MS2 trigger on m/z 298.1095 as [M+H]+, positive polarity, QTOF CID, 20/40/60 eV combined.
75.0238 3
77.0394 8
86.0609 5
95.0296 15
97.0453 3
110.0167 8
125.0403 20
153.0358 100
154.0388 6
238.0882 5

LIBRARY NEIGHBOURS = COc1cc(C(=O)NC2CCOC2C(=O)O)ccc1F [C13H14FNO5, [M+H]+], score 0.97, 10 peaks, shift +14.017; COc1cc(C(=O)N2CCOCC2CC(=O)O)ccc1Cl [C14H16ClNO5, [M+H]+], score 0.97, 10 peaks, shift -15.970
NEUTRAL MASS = 297.1013
FORMULA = C14H16FNO5
FRAGMENTS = 153.0358 C8H6FO2+; 125.0403 C7H6FO+; 95.0296 C6H4F+
SMILES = COc1cc(C(=O)N2CCOCC2CC(=O)O)ccc1F
